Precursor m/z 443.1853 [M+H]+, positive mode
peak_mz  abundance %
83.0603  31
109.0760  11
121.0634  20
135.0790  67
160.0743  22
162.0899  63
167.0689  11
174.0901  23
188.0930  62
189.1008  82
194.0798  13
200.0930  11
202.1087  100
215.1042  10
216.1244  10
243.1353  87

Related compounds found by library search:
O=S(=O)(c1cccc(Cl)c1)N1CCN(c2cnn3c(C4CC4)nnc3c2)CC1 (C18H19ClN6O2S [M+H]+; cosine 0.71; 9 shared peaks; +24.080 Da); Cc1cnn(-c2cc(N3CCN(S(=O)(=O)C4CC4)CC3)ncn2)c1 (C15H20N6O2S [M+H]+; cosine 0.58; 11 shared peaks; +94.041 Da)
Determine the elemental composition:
C21H26N6O3S
Structure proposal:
O(C)c1cc(S(=O)(=O)N2CCN(c3cc(-n4ccnc4C)ncn3)CC2)c(C)cc1C
MS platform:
Orbitrap ID-X
CE:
NCE 60
